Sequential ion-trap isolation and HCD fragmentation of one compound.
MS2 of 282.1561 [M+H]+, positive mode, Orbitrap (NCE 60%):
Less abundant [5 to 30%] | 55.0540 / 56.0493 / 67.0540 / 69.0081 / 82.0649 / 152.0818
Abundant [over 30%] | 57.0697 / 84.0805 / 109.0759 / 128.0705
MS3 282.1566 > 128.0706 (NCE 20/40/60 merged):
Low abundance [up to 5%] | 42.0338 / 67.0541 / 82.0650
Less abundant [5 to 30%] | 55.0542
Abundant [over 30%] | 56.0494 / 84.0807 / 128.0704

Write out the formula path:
C12H20N5O3+ -(C6H10N4O)-> C6H10NO2+
Q: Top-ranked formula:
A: C12H19N5O3
Q: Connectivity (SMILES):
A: CC(C)(C)n1nnc(C(=O)N2CCCCC2C(=O)O)n1
